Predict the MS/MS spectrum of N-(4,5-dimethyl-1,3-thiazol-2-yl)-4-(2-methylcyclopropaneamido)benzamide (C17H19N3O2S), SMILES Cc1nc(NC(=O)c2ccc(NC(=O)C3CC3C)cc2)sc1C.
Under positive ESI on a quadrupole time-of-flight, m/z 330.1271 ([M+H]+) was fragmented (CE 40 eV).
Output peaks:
**MAJOR [>30%]** 120.0448
**MODERATE [5-30%]** 83.0492 202.0865
**MINOR [<5%]** 92.0501 121.0286
Ion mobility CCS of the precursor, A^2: 189.7
